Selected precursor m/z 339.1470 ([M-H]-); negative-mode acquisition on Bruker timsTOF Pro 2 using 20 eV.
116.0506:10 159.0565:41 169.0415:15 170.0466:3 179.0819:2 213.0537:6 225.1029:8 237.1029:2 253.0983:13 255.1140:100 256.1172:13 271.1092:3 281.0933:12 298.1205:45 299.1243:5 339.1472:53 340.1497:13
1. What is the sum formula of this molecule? C18H20N4O3
2. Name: 4-cyano-2-methyl-N-[(3-methyl-1,2,4-oxadiazol-5-yl)(oxan-4-yl)methyl]benzamide
3. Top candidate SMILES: Cc1noc(C(NC(=O)c2ccc(C#N)cc2C)C2CCOCC2)n1
